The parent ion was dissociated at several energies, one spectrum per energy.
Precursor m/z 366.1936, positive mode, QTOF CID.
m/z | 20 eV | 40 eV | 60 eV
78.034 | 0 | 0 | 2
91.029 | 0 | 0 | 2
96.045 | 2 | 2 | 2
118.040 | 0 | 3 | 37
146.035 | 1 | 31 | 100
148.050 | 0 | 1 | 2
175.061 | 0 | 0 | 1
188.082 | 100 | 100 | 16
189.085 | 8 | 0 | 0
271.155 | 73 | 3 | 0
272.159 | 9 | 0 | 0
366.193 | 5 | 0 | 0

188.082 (C10H10N3O+) dominates at low energy and 146.035 (C7H4N3O+) at high energy.
Adduct: [M+H]+
Fragments: 271.155 C15H19N4O+; 188.082 C10H10N3O+; 146.035 C7H4N3O+; 118.040 C6H4N3+
Formula: C20H23N5O2
Smiles: CC(C)n1ncc2cc(C(=O)N3CCC(Oc4ccccn4)CC3)cnc21
Name: 2-({1-[1-(propan-2-yl)-1H-pyrazolo[3,4-b]pyridine-5-carbonyl]piperidin-4-yl}oxy)pyridine
